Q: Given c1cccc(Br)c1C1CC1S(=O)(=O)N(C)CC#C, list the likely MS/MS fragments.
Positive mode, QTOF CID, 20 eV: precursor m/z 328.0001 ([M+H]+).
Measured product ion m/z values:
ms2 <- data.frame(mz_values = c(194.981, 116.063, 115.055),
  intensity_values = c(10, 100, 5))
CCS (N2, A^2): 156.1
